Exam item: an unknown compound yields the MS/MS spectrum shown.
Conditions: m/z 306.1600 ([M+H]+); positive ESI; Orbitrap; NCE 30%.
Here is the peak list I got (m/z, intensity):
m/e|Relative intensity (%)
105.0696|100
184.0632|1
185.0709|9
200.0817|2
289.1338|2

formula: C19H19N3O
smiles: Cc1ccc(CNCc2cccc(Oc3ncccn3)c2)cc1
name: N-(4-methylbenzyl)-N-[3-(2-pyrimidinyloxy)benzyl]amine
